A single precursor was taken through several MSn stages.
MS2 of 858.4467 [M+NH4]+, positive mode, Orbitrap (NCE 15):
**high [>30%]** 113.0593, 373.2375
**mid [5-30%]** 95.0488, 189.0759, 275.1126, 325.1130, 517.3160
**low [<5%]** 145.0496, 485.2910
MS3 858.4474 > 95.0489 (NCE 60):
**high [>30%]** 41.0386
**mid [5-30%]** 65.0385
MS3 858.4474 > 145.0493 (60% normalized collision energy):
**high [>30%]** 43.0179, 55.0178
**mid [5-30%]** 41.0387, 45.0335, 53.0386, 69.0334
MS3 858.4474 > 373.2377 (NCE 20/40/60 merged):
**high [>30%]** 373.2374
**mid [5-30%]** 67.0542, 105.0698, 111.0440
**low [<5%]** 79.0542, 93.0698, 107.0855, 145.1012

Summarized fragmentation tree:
C42H68NO17+ -(C36H61NO16)-> C6H7O+
C42H68NO17+ -(C36H59NO13)-> C6H9O4+
C42H68NO17+ -(C19H35NO13)-> C23H33O4+
Q: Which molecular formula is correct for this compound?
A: C42H64O17
Q: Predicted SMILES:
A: COC1CC(OC2CCC3(C)C(CCC45CCC(C6=CC(=O)OC6)C(C)(CCC43)C5=O)C2)OC(C)C1OC1OC(COC2OC(CO)C(O)C(O)C2O)C(O)C(O)C1O
Q: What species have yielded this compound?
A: Nerium oleander
